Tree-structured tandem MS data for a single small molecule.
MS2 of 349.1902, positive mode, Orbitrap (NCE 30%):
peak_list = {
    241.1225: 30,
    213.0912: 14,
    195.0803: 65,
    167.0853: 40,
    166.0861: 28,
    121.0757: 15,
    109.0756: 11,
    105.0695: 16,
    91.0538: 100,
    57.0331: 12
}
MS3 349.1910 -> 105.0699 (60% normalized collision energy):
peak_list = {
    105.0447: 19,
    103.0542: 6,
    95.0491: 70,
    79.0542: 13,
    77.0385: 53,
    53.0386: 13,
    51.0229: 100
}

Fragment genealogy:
C22H25N2O2+ -(C14H16N2O2)-> C8H9+
Question: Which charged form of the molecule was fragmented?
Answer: [M+H]+
Question: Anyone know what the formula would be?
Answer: C22H24N2O2
Question: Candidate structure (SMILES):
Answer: CCOC(=O)c1cnc2c(C)cc(C)cc2c1NCCc1ccccc1
